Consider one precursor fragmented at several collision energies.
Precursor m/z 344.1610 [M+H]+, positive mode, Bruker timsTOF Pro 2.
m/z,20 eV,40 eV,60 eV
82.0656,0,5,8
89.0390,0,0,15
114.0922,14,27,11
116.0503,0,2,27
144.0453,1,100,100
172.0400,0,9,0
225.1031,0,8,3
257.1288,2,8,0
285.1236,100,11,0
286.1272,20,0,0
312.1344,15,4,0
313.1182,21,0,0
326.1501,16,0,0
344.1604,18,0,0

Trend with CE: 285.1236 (C16H17N2O3+) dominant early, 144.0453 (C9H6NO+) dominant late.
FRAGMENTS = 326.1501 C18H20N3O3+, 313.1182 C17H17N2O4+, 312.1344 C17H18N3O3+, 285.1236 C16H17N2O3+, 144.0453 C9H6NO+, 116.0503 C8H6N+, 114.0922 C6H12NO+
FORMULA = C18H21N3O4
NAME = 2-(methoxymethyl)-N-methyl-1-(4-oxo-1,4-dihydroquinoline-2-carbonyl)pyrrolidine-2-carboxamide
SMILES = CNC(=O)C1(COC)CCCN1C(=O)c1cc(=O)c2ccccc2[nH]1
